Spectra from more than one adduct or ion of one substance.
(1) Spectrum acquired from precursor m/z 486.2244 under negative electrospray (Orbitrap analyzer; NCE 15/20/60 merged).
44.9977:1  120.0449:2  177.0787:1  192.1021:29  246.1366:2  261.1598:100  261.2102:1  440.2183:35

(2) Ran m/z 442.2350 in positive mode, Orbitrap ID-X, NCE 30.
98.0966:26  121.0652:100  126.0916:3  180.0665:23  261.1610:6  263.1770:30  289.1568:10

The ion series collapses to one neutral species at 441.2262 from 486.2244 as [M+HCOO]-; 441.2277 from 442.2350 as [M+H]+.
FORMULA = C24H31N3O5
FRAGMENTS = from the [M+H]+ precursor, 263.1770 C15H23N2O2+; 261.1610 C15H21N2O2+; 180.0665 C9H10NO3+; 121.0652 C8H9O+; 98.0966 C6H12N+
SMILES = COc1cccc(CNC(=O)C2(C)CCCN(C(=O)Nc3cc(OC)cc(OC)c3)C2)c1
NAME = N1-(3,5-DIMETHOXYPHENYL)-N3-[(3-METHOXYPHENYL)METHYL]-3-METHYLPIPERIDINE-1,3-DICARBOXAMIDE
